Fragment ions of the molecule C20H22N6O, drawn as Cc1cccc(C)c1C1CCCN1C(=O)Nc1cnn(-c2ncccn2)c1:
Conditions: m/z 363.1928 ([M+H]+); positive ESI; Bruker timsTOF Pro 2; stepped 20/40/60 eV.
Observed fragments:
dominant [over 30%]: 70.0658 [C4H8N+],188.0573 [C8H6N5O+],363.1936 [C20H23N6O+] | intermediate [5 to 30%]: 79.0299 [C4H3N2+],106.0403,118.0527,129.0705 [C10H9+],132.0563,133.0511 [C6H5N4+],144.0937 [C11H12+],159.1172 [C12H15+],161.0459,176.1447 [C12H18N+],257.1149 [C12H13N6O+] | minor [up to 5%]: 105.0703 [C8H9+],119.0859 [C9H11+]
